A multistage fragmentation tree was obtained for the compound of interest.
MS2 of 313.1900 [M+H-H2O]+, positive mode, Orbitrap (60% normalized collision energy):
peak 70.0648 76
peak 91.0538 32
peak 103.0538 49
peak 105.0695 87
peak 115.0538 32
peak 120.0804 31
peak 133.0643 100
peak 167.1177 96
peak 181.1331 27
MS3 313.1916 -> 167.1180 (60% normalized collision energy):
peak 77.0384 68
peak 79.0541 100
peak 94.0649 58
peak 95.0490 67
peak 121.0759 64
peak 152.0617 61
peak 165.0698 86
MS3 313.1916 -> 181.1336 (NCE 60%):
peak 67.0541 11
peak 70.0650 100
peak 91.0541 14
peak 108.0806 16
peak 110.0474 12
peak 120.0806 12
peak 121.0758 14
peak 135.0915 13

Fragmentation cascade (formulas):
C19H25N2O2+ -(C10H10O)-> C9H15N2O+
C19H25N2O2+ -(C9H8O)-> C10H17N2O+
Formula: C19H26N2O3
Smiles: CC1(C)C2OCCCC2C1(N)C(=O)NC1c2ccccc2CC1O
